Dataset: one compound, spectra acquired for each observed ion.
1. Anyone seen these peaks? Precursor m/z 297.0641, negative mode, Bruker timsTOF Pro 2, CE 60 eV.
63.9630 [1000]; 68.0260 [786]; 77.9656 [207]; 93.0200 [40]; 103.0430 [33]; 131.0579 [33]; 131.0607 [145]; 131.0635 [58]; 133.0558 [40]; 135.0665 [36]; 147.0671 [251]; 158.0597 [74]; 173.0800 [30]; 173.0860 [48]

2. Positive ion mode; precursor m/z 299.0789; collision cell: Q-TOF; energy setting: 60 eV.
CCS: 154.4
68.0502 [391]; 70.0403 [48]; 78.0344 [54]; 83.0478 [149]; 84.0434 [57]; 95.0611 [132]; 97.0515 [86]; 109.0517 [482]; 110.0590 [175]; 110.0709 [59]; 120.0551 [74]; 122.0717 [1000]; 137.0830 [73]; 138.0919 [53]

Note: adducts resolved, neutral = 298.0714 from 297.0641 as [M-H]-, 298.0716 from 299.0789 as [M+H]+.
1. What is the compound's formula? C9H13F3N4O2S
2. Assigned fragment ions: from the [M-H]- precursor, 135.0665 C6H7N4-; 93.0200 C3HN4-; 77.9656 NO2S-; 68.0260 C2H2N3-; 63.9630 O2S-
3. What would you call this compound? 1,1,1-trifluoro-N-{5H,6H,7H,8H-[1,2,4]triazolo[1,5-a]pyridin-8-yl}propane-2-sulfonamide
4. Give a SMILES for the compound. CC(C(F)(F)F)S(=O)(=O)NC1CCCn2ncnc21
